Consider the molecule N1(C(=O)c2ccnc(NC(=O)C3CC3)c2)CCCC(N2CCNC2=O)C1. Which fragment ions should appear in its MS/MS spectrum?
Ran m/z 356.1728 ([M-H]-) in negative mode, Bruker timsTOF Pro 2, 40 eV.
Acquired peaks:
313.1666 : 100 "C17H21N4O2-"
356.1722 : 96 "C18H22N5O3-"
161.0711 : 74 "C9H9N2O-"
270.1245 : 53 "C15H16N3O2-"
299.1517 : 43 "C16H19N4O2-"
288.1452 : 40 "C14H18N5O2-"
202.0992 : 22 "C11H12N3O-"
93.0462 : 19 "C5H5N2-"
288.1543 : 13
328.1782 : 11 "C17H22N5O2-"
245.1422 : 10 "C13H17N4O-"
260.1508 : 6 "C13H18N5O-"
187.0529 : 4 "C10H7N2O2-"
311.1529 : 4 "C17H19N4O2-"
216.0770 : 4 "C11H10N3O2-"
204.1124 : 3
160.0511 : 3 "C8H6N3O-"
245.1345 : 2
313.1362 : 2
81.0461 : 2 "C4H5N2-"
CCS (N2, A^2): 186.8
